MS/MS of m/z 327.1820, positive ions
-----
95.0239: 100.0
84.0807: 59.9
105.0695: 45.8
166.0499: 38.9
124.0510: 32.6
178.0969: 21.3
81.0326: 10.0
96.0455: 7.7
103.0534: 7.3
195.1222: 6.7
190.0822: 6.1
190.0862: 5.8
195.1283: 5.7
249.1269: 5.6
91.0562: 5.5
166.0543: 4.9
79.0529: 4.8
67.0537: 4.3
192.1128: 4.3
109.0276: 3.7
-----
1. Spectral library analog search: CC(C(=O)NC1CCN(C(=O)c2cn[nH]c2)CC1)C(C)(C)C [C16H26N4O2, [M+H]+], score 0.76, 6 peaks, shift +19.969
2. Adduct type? [M+H]+
3. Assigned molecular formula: C18H22N4O2
4. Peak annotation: 178.0969 C9H12N3O+; 124.0510 C5H6N3O+; 105.0695 C8H9+; 95.0239 C4H3N2O+; 84.0807 C5H10N+
5. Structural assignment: O=C(CCc1ccccc1)NC1CCN(C(=O)c2cc[nH]n2)CC1
6. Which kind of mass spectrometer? Bruker timsTOF Pro 2
7. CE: 40 eV
8. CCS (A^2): 177.2
